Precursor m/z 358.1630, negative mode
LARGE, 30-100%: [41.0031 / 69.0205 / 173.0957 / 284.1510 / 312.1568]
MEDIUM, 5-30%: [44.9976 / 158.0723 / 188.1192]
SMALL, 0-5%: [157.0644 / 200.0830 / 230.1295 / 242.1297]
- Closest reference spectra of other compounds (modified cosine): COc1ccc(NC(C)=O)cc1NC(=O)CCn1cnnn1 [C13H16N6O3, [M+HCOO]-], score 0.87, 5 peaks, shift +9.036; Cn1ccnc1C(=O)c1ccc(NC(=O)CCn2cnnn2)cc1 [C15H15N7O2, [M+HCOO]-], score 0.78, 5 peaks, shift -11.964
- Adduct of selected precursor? [M+HCOO]-
- Which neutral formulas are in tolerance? C15H19N7O (-1.0 ppm), C20H21F2N (+1.9 ppm), C13H28ClNO5 (-2.6 ppm), C14H23N3O5 (+3.3 ppm); 14 CHNOPSFCl formulas within 5 ppm
- Based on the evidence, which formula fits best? C15H19N7O
- What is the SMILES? CC(C)c1nc2cc(NC(=O)CCn3cnnn3)ccc2n1C
- Which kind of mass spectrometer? Orbitrap ID-X, MSn scans merged into one pseudo-MS2
- CE: NCE 15/20/40/60 merged
